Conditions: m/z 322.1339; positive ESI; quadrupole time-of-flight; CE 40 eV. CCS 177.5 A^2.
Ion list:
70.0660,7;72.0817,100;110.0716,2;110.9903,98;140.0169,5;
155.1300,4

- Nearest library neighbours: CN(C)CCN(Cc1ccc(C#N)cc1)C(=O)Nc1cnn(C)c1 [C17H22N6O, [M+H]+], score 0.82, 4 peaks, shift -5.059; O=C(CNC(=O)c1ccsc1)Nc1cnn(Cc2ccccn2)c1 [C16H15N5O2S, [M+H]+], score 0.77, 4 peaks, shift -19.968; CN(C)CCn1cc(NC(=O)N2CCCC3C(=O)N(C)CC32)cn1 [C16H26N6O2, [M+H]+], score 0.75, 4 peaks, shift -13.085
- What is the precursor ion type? [M+H]+
- Write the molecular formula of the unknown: C14H19N5O2S
- What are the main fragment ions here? 155.1300 C7H15N4+, 140.0169 C6H6NOS+, 110.9903 C5H3OS+, 72.0817 C4H10N+, 70.0660 C4H8N+
- What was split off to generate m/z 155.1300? C7H5NO2S
- 2D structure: CN(C)CCn1ccc(NC(=O)CNC(=O)c2cccs2)n1
- Name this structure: N-{1-[2-(dimethylamino)ethyl]-1H-pyrazol-3-yl}-2-[(thiophen-2-yl)formamido]acetamide
